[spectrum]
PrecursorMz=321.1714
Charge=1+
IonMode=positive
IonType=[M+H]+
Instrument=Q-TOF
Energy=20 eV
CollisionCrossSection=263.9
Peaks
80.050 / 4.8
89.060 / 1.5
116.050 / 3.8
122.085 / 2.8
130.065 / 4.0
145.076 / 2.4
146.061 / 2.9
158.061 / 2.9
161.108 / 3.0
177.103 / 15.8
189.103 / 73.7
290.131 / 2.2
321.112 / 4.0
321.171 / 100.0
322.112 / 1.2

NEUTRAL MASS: 320.1637
PRECURSOR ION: C19H21N4O+
FORMULA: C19H20N4O
SMILES: CN1C(=O)CC(CNCc2cccc(C#N)c2)C1c1ccncc1
